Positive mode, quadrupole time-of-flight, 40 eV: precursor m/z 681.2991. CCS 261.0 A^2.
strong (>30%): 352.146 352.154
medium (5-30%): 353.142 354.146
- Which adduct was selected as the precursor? [2M+Na]+
- Deduce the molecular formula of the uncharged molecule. C18H23N3OS
- Write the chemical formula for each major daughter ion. 352.146 C18H23N3NaOS+
- Total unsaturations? 9
